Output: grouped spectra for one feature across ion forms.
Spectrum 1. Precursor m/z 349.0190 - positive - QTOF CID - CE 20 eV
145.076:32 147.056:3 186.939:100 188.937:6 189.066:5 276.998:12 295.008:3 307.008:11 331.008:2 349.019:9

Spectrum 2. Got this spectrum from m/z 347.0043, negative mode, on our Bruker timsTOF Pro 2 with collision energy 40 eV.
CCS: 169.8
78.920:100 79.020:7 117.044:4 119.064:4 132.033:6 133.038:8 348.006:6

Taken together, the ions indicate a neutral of 348.0117 from 349.0190 as [M+H]+, 348.0116 from 347.0043 as [M-H]-.
Question: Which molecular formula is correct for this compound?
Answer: C15H13BrN2O3
Question: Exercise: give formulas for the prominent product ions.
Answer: from the [M-H]- precursor, 132.033 C7H4N2O-; 117.044 C7H5N2-; 79.020 C5H3O-; 78.920 Br-
Question: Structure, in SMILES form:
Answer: Cc1cc(Br)oc1C(=O)N1CCC(=O)Nc2ccccc21
